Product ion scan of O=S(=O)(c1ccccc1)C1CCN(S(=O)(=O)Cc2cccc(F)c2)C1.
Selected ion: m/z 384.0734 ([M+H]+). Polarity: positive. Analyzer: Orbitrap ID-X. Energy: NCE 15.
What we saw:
[68.0492,7] = C4H6N+
[109.0443,31] = C7H6F+
[210.0583,10] = C10H12NO2S+
[320.1115,100]
